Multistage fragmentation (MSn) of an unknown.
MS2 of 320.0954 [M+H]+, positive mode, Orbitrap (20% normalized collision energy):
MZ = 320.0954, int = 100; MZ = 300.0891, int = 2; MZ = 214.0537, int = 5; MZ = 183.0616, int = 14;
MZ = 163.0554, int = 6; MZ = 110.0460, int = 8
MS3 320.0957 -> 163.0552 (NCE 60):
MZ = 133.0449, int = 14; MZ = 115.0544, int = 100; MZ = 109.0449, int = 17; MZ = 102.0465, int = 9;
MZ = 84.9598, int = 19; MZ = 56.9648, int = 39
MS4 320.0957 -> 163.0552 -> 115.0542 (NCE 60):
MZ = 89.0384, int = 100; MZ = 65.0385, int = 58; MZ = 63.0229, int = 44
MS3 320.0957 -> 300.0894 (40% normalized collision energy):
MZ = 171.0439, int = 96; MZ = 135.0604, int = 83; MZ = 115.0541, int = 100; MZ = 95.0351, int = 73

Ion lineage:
C14H12F2N5O2+ -(C4H4FN5O)-> C10H8FO+ -(CHFO)-> C9H7+
C14H12F2N5O2+ -(FH)-> C14H11FN5O2+
Assigned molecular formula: C14H11F2N5O2. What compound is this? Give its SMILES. FC(F)C1Oc2ccccc2CC1c1nc(-c2ncn[nH]2)no1.
